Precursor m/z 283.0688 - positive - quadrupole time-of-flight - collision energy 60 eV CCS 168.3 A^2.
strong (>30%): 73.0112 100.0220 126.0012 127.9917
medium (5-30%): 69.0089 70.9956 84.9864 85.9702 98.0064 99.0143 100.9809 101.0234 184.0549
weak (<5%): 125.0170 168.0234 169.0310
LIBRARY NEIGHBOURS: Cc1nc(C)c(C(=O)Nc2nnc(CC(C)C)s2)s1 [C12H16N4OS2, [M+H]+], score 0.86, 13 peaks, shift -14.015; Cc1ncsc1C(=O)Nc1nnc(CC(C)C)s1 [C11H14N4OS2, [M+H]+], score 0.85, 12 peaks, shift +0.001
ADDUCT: [M+H]+
NEUTRAL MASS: 282.0609
FORMULA: C11H14N4OS2
SMILES: Cc1ncsc1C(=O)Nc1nnc(C(C)(C)C)s1
NAME: N-(5-tert-butyl-1,3,4-thiadiazol-2-yl)-4-methyl-1,3-thiazole-5-carboxamide
